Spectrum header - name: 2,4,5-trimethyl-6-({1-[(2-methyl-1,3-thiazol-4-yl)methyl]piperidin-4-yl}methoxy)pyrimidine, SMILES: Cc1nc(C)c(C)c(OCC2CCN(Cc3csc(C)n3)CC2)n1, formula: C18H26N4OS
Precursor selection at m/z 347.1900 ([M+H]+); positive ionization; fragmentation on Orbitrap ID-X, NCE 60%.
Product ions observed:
44.9793:3 70.9948:28 112.0213:100 130.0320:19 205.1448:4 209.1107:31
